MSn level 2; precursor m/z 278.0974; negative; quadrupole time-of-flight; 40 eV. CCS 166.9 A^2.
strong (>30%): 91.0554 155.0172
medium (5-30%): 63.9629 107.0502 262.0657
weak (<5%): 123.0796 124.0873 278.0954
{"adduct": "[M-H]-", "neutral_mass": "279.1041", "formula": "C13H17N3O2S", "fragments": "262.0657 C12H12N3O2S-; 155.0172 C7H7O2S-; 124.0873 C6H10N3-; 91.0554 C7H7-; 63.9629 O2S-", "rdbe": "7", "smiles": "Cc1ccc(S(=O)(=O)Nc2cc(C(C)C)n[nH]2)cc1", "name": "4-methyl-N-[3-(propan-2-yl)-1H-pyrazol-5-yl]benzene-1-sulfonamide"}
